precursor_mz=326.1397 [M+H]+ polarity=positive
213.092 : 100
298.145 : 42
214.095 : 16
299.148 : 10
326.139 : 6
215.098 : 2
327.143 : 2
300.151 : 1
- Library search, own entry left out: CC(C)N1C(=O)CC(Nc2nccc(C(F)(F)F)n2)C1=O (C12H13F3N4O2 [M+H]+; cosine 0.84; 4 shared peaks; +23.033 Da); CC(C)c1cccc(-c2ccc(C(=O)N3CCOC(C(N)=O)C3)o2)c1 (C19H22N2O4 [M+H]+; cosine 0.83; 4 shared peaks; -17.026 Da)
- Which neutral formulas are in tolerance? C19H19NO4 (+3.1 ppm), C14H25F2NOS2 (-6.6 ppm), C16H23NO4S (-7.2 ppm); 43 CHNOPSFCl formulas within 10 ppm
- Formula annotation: C19H19NO4
- Observed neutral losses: CO (carbon monoxide) to 298.145
- Annotated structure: Cc1ccc(OC(C)C(=O)Oc2ccc3c(c2)CCC(=O)N3)cc1
- Chemical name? 2-oxo-1,2,3,4-tetrahydroquinolin-6-yl 2-(4-methylphenoxy)propanoate
- Which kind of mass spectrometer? Bruker timsTOF Pro 2
- CE: 20 eV
- CCS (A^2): 180.5
